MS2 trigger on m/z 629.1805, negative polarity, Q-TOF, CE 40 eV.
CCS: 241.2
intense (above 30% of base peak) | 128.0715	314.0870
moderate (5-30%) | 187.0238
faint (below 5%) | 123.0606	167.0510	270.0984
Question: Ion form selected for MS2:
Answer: [2M-H]-
Question: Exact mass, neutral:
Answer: 315.0941
Question: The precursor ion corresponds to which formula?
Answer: C28H35F2N2O8S2-
Question: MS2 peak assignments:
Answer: 314.0870 C14H17FNO4S-; 187.0238 C8H8FO2S-; 128.0715 C6H10NO2-
Question: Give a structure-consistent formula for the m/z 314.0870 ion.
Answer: C14H17FNO4S-
Question: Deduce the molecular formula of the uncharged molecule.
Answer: C14H18FNO4S
Question: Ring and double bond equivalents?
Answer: 6
Question: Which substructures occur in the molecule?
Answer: carboxylic acid; sulfonamide; benzene ring; aryl fluoride
Question: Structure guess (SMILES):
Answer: Cc1ccc(CS(=O)(=O)N(CC(=O)O)C2CCC2)cc1F
Question: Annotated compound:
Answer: 2-[N-cyclobutyl(3-fluoro-4-methylphenyl)methanesulfonamido]acetic acid
